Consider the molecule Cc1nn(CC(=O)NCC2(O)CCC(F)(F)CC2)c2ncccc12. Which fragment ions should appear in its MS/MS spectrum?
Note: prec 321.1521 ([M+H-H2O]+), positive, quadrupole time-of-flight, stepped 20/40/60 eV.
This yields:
strong (>30%): 146.0716 [C8H8N3+] 321.1525 [C16H19F2N4O+]
medium (5-30%): 91.0542 92.0500 109.0446 [C7H6F+] 111.0612 117.0561 118.0529 119.0606 134.0707 [C7H8N3+] 191.0919 [C9H11N4O+] 301.1459 [C16H18FN4O+]
weak (<5%): 125.0075 129.0466
CCS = 175.5
